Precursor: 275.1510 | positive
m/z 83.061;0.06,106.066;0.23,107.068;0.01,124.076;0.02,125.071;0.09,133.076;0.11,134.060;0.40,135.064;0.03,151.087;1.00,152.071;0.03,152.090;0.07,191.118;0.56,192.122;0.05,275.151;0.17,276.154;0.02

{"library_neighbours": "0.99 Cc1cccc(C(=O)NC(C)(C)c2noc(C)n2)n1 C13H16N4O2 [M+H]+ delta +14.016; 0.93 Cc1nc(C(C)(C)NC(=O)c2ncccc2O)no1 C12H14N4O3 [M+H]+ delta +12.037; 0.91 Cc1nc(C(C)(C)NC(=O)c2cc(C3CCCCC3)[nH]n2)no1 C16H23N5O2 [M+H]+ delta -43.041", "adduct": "[M+H]+", "formula": "C14H18N4O2", "groups": "amide; pyridine", "smiles": "c1(CC)ccnc(C(=O)NC(C)(C)c2noc(C)n2)c1", "instrument": "Bruker timsTOF Pro 2", "collision_energy": "20 eV", "ccs": "168.9"}
